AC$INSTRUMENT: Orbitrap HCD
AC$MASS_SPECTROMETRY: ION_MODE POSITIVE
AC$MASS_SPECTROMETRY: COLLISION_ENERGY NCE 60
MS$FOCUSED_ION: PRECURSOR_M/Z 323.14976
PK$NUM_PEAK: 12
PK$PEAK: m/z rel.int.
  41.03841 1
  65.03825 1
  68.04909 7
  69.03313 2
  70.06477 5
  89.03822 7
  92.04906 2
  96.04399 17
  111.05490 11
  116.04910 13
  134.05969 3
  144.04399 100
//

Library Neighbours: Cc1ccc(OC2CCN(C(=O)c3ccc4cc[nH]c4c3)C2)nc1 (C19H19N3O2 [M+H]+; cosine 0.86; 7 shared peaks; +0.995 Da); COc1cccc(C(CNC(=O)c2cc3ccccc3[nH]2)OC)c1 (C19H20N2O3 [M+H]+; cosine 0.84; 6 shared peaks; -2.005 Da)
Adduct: [M+H]+
Neutral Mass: 322.1430
Formula: C18H18N4O2
Smiles: Cc1ccc(OC2CCN(C(=O)c3cc4ccccc4[nH]3)C2)nn1
